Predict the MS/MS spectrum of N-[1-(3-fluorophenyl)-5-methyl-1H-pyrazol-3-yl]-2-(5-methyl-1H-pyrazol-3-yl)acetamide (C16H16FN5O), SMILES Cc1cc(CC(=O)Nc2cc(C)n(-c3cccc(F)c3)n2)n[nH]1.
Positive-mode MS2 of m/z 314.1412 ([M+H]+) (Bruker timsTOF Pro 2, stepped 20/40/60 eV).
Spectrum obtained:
major [above 30% of base peak]: m/z 95.061 / 192.094
moderate [5-30%]: m/z 148.056 / 296.131 / 314.142
minor [below 5%]: m/z 123.056 / 135.049 / 136.056 / 150.065 / 151.068
CCS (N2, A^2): 176.6
